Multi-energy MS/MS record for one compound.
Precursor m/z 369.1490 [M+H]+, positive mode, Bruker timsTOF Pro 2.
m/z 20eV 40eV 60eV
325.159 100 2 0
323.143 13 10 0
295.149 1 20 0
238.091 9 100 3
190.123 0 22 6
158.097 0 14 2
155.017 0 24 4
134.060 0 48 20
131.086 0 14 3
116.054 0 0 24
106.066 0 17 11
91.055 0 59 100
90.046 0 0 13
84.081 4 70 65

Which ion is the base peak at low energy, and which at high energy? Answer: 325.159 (C16H25N2O3S+) and 91.055 (C7H7+), respectively.
{"fragments": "325.159 C16H25N2O3S+; 323.143 C16H23N2O3S+; 295.149 C15H23N2O2S+; 238.091 C12H16NO2S+; 158.097 C11H12N+; 155.017 C7H7O2S+; 134.060 C8H8NO+; 106.066 C7H8N+", "formula": "C17H24N2O5S", "smiles": "C1CCCCN1S(=O)(=O)c1cccc(CNC(=O)C(C)(C)C(=O)O)c1", "name": "2,2-dimethyl-2-({[3-(piperidine-1-sulfonyl)phenyl]methyl}carbamoyl)acetic acid"}
